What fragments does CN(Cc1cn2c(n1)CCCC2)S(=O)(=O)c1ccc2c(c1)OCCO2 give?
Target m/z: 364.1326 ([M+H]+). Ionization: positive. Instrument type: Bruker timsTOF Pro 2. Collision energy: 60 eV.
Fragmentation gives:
strong (>30%): 135.0924
medium (5-30%): 94.0528 107.0607 120.0685
weak (<5%): 80.0495 108.0812 118.0656
